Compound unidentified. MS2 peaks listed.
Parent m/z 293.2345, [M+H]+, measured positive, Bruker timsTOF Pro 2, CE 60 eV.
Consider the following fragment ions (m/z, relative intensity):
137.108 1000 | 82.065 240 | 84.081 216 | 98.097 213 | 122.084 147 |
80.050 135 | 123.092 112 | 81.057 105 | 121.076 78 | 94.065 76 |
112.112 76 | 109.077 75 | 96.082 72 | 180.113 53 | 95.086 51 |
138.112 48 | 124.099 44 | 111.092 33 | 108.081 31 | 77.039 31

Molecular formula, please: C16H28N4O. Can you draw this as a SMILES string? Cc1nn(C)c(C)c1CCNC(=O)N1CCCC1C(C)C.
